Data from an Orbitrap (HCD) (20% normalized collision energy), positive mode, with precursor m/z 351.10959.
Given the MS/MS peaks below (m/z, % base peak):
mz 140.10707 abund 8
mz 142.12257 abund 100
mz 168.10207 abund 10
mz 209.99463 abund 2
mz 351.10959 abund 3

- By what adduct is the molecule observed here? [M+H]+
- State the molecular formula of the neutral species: C13H17F3N4O2S
- Write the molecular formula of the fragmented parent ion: C13H18F3N4O2S+
- Label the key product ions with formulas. 168.10207 C9H14NO2+; 142.12257 C8H16NO+; 140.10707 C8H14NO+
- What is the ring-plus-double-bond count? 6
- Write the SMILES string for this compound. C1COC(C2CCCN2C(=O)Nc2nnc(CC(F)(F)F)s2)C1
